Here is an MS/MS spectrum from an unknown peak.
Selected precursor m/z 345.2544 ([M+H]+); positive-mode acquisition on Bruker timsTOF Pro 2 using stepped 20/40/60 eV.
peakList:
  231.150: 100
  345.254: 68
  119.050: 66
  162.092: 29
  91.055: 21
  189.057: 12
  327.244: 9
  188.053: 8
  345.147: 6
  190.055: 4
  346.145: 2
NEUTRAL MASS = 344.2464
PRECURSOR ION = C21H33N2O2+
FRAGMENTS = 327.244 C21H31N2O+, 231.150 C14H19N2O+, 162.092 C10H12NO+, 119.050 C8H7O+, 91.055 C7H7+
NEUTRAL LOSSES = H2O (water) to 327.244
DIAGNOSTIC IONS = 91.055 = benzyl/tropylium
FORMULA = C21H32N2O2
RDBE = 7
GROUPS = amide, alcohol, tertiary amine, benzene ring, pyrrolidine
SMILES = CN(C)C(=O)c1cccc(CN2CCCC2C2CCCCC2(C)O)c1
